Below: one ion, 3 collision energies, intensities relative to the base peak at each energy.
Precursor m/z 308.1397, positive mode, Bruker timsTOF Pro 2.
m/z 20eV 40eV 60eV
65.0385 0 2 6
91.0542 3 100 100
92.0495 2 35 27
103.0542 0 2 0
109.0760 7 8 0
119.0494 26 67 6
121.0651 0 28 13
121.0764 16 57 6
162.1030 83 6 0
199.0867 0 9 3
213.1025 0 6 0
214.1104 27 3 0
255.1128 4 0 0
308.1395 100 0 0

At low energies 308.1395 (C18H18N3O2+) dominates the spectrum; 91.0542 (C7H7+) does so at high energies.
- Give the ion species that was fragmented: [M+H]+
- Which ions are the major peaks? 214.1104 C13H14N2O+; 162.1030 C9H12N3+; 121.0764 C7H9N2+; 121.0651 C8H9O+; 119.0494 C8H7O+; 92.0495 C6H6N+; 91.0542 C7H7+
- What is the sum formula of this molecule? C18H17N3O2
- Assigned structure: N#CCCN(Cc1ccccn1)C(=O)C1Cc2ccccc2O1
